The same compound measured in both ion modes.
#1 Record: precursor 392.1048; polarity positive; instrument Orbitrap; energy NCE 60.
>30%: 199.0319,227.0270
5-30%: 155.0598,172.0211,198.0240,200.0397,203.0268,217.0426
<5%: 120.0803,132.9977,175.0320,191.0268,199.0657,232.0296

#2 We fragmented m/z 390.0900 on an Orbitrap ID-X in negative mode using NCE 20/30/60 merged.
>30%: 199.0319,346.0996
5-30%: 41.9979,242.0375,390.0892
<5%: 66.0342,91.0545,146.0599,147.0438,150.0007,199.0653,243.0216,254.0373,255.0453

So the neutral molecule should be 391.0975 from 392.1048 as [M+H]+, 391.0973 from 390.0900 as [M-H]-.
Question: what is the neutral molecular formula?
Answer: C21H17N3O3S
Question: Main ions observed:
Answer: from the [M+H]+ precursor, 227.0270 C12H7N2OS+, 203.0268 C10H7N2OS+, 200.0397 C11H8N2S+, 199.0319 C11H7N2S+, 198.0240 C11H6N2S+
Question: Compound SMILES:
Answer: O=C(NC(Cc1ccccc1)C(=O)O)c1ccc2nc(-n3cccc3)sc2c1
